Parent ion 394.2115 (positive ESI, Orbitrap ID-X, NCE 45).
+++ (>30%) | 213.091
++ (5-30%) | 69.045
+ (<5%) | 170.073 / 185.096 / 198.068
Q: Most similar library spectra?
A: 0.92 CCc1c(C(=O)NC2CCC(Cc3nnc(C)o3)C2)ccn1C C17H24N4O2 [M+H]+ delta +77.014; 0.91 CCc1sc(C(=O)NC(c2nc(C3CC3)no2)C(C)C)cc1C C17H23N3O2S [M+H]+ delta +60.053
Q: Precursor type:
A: [M+H]+
Q: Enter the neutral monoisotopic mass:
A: 393.2052
Q: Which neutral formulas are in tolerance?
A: C21H29F2N3S (-2.0 ppm), C23H27N3O3 (-2.6 ppm), C11H24F5N9O (+4.6 ppm), C15H28FN5O6 (+4.7 ppm); 32 CHNOPSFCl formulas within 5 ppm
Q: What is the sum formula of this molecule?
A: C23H27N3O3
Q: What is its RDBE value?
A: 12
Q: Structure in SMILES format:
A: O(C)c1ccccc1Oc1ccc(CNC2CC(Cn3ccnc3)CC2O)cc1
